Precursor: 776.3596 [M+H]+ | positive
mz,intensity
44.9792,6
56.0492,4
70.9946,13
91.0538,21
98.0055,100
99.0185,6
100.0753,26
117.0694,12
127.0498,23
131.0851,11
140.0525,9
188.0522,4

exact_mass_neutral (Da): 775.3550
Determine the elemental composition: C40H53N7O5S2
Main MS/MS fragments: 100.0753 C5H10NO+; 98.0055 C4H4NS+; 91.0538 C7H7+
Compound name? Cobicistat
Compound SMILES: c1ccccc1CC(CCC(Cc1ccccc1)NC(=O)C(CCN1CCOCC1)NC(=O)N(C)Cc1csc(C(C)C)n1)NC(=O)OCc1cncs1
Which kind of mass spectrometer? Orbitrap ID-X
Energy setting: NCE 60%
